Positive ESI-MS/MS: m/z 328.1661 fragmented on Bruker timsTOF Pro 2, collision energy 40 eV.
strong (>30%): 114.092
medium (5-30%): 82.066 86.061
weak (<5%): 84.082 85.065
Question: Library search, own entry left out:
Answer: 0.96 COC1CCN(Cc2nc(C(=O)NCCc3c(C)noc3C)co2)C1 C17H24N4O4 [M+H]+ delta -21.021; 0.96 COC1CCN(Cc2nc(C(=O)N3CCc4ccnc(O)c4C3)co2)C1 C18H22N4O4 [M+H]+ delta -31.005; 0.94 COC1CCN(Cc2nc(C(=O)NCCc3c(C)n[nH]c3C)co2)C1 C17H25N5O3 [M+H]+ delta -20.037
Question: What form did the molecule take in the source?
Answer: [M+H]+
Question: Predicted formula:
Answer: C18H21N3O3
Question: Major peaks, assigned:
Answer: 114.092 C6H12NO+; 86.061 C4H8NO+; 82.066 C5H8N+
Question: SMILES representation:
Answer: COC1CCN(Cc2nc(C(=O)N3Cc4ccccc4C3)co2)C1
